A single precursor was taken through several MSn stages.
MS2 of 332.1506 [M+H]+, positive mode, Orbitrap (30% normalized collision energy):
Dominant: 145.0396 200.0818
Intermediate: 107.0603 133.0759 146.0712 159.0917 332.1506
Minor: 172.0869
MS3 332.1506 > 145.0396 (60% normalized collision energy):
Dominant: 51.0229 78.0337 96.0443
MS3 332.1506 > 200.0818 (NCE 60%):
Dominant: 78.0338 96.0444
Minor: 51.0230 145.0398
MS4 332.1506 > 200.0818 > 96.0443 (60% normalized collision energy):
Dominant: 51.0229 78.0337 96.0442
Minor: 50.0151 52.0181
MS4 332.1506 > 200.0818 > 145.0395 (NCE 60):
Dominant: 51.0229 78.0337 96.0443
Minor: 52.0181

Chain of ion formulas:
C19H18N5O+ -(C11H13N3)-> C8H5N2O+
C19H18N5O+ -(C8H8N2)-> C11H10N3O+ -(C3H5N)-> C8H5N2O+
Q: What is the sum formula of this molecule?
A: C19H17N5O
Q: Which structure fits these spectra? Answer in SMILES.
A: Cc1nc2ccccc2n1C1CN(c2cc(=O)n3ccccc3n2)C1
